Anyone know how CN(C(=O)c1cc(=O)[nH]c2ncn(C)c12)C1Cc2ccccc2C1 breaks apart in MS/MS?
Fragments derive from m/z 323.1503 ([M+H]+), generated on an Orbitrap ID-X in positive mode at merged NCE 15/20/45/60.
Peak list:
81.045 (5); 107.024 (5); 117.070 (9) <C9H9+>; 120.056 (10) <C6H6N3+>; 121.039 (6); 132.056 (7) <C7H6N3+>; 148.050 (20) <C7H6N3O+>; 150.066 (18) <C7H8N3O+>; 166.061 (10); 207.088 (36) <C9H11N4O2+>; 323.150 (100) <C18H19N4O2+>
